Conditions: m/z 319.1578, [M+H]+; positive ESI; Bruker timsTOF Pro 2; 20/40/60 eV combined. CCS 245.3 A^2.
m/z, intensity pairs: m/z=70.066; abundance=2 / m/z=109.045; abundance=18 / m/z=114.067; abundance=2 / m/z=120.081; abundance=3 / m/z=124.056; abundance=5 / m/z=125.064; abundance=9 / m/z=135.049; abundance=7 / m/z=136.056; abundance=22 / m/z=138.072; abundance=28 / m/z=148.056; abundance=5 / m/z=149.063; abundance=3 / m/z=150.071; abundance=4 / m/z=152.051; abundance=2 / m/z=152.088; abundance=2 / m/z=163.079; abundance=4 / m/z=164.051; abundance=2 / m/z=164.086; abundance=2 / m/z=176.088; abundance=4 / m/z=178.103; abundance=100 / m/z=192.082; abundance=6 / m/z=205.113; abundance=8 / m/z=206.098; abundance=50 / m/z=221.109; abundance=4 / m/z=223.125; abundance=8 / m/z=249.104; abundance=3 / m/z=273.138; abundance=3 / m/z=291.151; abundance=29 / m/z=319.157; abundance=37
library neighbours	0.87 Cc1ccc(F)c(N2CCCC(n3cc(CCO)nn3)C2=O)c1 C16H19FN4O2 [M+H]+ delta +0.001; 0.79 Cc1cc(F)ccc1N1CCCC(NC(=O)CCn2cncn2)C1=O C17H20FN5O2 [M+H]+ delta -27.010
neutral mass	318.1492
candidate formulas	C17H28Cl2O (-3.8 ppm), C16H19FN4O2 (+4.1 ppm), C13H23FN4O2S (-6.4 ppm), C11H20ClFN8 (+6.8 ppm), C21H19FN2 (-8.5 ppm); 36 CHNOPSFCl formulas within 10 ppm
formula	C16H19FN4O2
precursor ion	C16H20FN4O2+
fragments	206.098 C12H13FNO+; 192.082 C11H11FNO+; 178.103 C11H13FN+; 138.072 C8H9FN+; 136.056 C8H7FN+; 135.049 C8H6FN+; 125.064 C7H8FN+; 109.045 C7H6F+
diagnostic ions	109.045 = fluorobenzyl
smiles	Cc1cc(F)ccc1N1CCCC(n2cc(CCO)nn2)C1=O
